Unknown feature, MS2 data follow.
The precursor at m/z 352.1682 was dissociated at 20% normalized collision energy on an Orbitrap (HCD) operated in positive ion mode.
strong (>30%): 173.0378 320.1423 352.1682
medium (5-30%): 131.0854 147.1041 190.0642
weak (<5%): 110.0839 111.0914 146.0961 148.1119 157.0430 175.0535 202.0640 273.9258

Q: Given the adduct [M+H]+, what is the neutral mass? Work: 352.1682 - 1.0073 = 351.1609 Da.
Taking C17H25N3O3S from the 25 candidates at 5 ppm (-2.1 ppm error, RDBE 7).
Can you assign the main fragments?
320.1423 C16H22N3O2S+, loss of methanol (CH4O)
190.0642 C6H12N3O2S+, loss of C11H14O
173.0378 C6H9N2O2S+, loss of C11H17NO
147.1041 C10H13N+, loss of C7H13N2O3S
131.0854 C10H11+, loss of C7H15N3O3S
Verdict: N-(2-methoxy-2-phenylbutyl)-1,3,5-trimethyl-1H-pyrazole-4-sulfonamide, formula C17H25N3O3S, SMILES CCC(CNS(=O)(=O)c1c(C)nn(C)c1C)(OC)c1ccccc1.
